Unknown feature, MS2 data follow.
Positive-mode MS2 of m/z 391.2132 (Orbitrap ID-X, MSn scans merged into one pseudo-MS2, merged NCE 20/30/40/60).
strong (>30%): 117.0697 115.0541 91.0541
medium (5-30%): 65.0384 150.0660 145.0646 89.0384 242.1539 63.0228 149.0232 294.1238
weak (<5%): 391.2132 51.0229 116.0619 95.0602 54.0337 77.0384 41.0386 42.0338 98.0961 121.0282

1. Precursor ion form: [M+H]+
2. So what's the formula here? C23H26N4O2
3. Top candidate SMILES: Cc1cn2nc(OCC3CCN(C(=O)C4(c5ccccc5)CC4)CC3)ccc2n1
